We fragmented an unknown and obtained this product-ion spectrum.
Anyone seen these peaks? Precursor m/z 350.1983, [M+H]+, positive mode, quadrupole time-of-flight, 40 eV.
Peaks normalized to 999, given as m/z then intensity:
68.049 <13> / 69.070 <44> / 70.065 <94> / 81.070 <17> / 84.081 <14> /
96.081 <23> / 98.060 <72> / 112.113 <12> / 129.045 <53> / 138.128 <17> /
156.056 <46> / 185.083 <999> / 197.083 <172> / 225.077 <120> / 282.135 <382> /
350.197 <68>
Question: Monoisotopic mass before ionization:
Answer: 349.1903
Question: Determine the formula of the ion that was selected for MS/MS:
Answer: C20H24N5O+
Question: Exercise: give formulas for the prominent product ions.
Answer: 282.135 C15H16N5O+; 197.083 C11H9N4+; 185.083 C10H9N4+
Question: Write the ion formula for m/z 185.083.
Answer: C10H9N4+
Question: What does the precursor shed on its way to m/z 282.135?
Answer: C5H8
Question: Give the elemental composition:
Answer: C20H23N5O
Question: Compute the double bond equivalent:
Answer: 12
Question: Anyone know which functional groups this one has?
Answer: amide, nitrile, benzene ring
Question: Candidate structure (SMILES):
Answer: Cc1nnc(-c2cccc(C#N)c2)n1CC(=O)N(C1CC1)C(C)C1CC1
